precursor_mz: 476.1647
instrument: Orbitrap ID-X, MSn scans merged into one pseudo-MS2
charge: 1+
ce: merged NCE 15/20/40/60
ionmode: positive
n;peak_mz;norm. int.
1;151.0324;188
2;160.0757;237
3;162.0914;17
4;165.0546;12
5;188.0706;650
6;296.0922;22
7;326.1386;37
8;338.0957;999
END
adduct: [M+H]+
neutral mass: 475.1566
formula: C26H25N3O4S
groups: amide; ketone; methoxy; benzene ring; thiazole
smiles: COc1ccc(C2C(C(=O)Nc3nc4ccccc4s3)=C(C)NC3=C2C(=O)CCC3)c(OC)c1
name: N-(1,3-BENZOTHIAZOL-2-YL)-4-(2,4-DIMETHOXYPHENYL)-2-METHYL-5-OXO-1,4,5,6,7,8-HEXAHYDROQUINOLINE-3-CARBOXAMIDE
